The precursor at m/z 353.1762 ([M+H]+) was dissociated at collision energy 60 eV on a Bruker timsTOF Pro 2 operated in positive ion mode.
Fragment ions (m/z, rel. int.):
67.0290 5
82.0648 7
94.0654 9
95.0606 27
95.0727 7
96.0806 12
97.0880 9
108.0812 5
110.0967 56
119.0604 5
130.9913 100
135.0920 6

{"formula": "C15H24N6O2S", "smiles": "c1nc(S(=O)(=O)N(C)CC2CCCN(C)C2c2ccnn2C)c[nH]1"}
